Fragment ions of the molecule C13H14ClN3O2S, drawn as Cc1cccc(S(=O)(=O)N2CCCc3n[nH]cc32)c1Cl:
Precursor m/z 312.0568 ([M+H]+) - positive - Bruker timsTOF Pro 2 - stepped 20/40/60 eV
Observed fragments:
strong (>30%): 122.0717 [C6H8N3+] 123.0793 312.0574 [C13H15ClN3O2S+]
medium (5-30%): 95.0594 [C5H7N2+] 125.0157 [C7H6Cl+]
weak (<5%): 96.0681 [C5H8N2+] 105.0451 [C6H5N2+] 172.9827 [C7H6ClOS+]
Ion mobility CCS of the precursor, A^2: 168.8
